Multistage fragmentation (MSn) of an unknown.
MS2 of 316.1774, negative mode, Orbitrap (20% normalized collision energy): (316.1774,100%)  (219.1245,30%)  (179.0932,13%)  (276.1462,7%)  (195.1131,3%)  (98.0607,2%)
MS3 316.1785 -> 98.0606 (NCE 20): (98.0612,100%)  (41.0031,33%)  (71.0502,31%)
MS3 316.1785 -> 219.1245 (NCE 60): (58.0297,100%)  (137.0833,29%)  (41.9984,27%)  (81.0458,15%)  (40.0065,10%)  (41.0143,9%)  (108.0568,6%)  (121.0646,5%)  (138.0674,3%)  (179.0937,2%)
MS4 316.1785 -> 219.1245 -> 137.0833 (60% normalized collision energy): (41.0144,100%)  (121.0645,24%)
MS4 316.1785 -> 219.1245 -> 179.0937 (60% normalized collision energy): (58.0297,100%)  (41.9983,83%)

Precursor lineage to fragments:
C16H22N5O2- -(C11H14N4O)-> C5H8NO-
C16H22N5O2- -(C5H7NO)-> C11H15N4O- -(C5H6O)-> C6H9N4-
C16H22N5O2- -(C5H7NO)-> C11H15N4O- -(C3H4)-> C8H11N4O-
Adduct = [M-H]-
Formula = C16H23N5O2
Smiles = O=C(CC1CCCC(=O)N1)NCc1nnc(C2CC2)n1C1CC1
